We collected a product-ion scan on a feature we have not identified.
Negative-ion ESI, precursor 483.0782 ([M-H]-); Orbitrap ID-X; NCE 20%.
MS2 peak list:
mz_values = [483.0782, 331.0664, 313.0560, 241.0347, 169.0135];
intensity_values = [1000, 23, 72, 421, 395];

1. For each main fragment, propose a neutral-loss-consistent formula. 313.0560 C13H13O9-; 241.0347 C10H9O7-; 169.0135 C7H5O5-
2. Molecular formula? C20H20O14
3. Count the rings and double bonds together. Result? 11
4. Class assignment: Benzene and substituted derivatives
5. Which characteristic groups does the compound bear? ester; phenol; alcohol; benzene ring
6. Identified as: Hamamelitannin
7. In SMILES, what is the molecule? O=C(OCC1OC(O)C(O)(COC(=O)c2cc(O)c(O)c(O)c2)C1O)c1cc(O)c(O)c(O)c1
8. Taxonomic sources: Hamamelis virginiana, Castanea crenata
